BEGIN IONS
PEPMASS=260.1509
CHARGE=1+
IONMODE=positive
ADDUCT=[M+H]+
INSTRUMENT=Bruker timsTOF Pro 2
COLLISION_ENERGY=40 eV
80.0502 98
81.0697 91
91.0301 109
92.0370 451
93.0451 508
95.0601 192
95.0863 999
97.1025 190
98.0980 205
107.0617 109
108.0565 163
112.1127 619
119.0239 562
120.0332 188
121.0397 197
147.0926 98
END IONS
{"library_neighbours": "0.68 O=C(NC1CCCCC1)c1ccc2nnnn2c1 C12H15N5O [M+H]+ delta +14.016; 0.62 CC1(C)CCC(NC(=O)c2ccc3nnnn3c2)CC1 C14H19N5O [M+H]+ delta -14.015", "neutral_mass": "259.1433", "formula": "C13H17N5O", "fragments": "112.1127 C7H14N+; 98.0980 C6H12N+; 97.1025 C7H13+; 95.0863 C7H11+; 80.0502 C5H6N+", "smiles": "CC1CCC(C)(C)N1C(=O)c1ccc2nnnn2c1", "name": "2,2,5-trimethyl-1-{[1,2,3,4]tetrazolo[1,5-a]pyridine-6-carbonyl}pyrrolidine"}
